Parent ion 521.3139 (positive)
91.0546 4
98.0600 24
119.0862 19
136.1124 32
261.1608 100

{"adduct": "[2M+H]+", "neutral_mass": "260.1525", "formula": "C15H20N2O2", "precursor_ion": "C30H41N4O4+", "diagnostic_ions": "91.0546 = benzyl/tropylium", "smiles": "c1ccccc1C(C)CNC(=O)C1CCCC(=O)N1", "instrument": "Bruker timsTOF Pro 2", "collision_energy": "40 eV", "ccs": "227.4"}
